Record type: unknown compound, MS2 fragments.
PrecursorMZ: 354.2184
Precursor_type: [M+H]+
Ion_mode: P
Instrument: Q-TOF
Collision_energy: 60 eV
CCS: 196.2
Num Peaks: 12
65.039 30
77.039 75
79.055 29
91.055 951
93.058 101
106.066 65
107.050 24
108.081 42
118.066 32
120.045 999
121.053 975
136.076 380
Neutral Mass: 353.2103
Precursor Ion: C21H28N3O2+
Formula: C21H27N3O2
Smiles: COc1ccccc1NCCC(=O)N1CCN(Cc2ccccc2)CC1
